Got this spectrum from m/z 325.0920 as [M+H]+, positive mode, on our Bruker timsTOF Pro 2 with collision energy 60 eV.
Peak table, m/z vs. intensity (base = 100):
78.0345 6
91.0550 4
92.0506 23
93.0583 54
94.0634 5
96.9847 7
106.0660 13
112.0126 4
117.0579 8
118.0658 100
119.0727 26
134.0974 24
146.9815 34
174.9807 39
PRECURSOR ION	C16H16ClF2N2O+
FRAGMENTS	146.9815 C6H2ClF2+, 117.0579 C8H7N+, 112.0126 C6H2F2+
FORMULA	C16H15ClF2N2O
SMILES	CC(C)C(NC(=O)c1cc(F)c(F)cc1Cl)c1ccccn1
NAME	2-chloro-4,5-difluoro-N-[2-methyl-1-(pyridin-2-yl)propyl]benzamide
